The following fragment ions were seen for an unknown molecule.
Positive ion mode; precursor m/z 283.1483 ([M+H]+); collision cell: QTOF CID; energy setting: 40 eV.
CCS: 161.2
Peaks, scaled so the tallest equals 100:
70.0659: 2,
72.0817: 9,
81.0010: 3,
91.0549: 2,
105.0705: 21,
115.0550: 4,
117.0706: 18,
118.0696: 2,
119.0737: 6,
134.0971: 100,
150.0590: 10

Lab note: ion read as [M+H]+, so M = 283.1483 - 1.0073 = 282.1410 Da.
Neutral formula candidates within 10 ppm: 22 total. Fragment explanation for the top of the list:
C11H23FN2O3S -1.1 ppm, 100%
C12H16F2N6 +2.0 ppm, 99%
C14H22N2O2S +2.9 ppm, 100%
Fragment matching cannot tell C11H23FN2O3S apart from C14H22N2O2S; the correct formula is C14H22N2O2S (+2.9 ppm, RDBE 5).
Given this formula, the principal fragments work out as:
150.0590 C5H12NO2S+, loss of C9H11N
134.0971 C9H12N+, loss of C5H11NO2S
119.0737 C8H9N+, loss of C6H14NO2S
117.0706 C9H9+, loss of C5H14N2O2S
115.0550 C9H7+, loss of C5H16N2O2S
105.0705 C8H9+, loss of C6H14N2O2S
72.0817 C4H10N+, loss of C10H13NO2S
Suggested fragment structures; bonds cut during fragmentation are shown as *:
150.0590 *C(C)(C)CNS(C)(=O)=O
134.0971 *N1CCc2ccccc2C1
117.0706 *CCc1ccccc1C*
115.0550 *CCc1ccccc1C*
With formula C14H22N2O2S, the structure that explains the spectrum is CC(C)(CNS(C)(=O)=O)N1CCc2ccccc2C1.
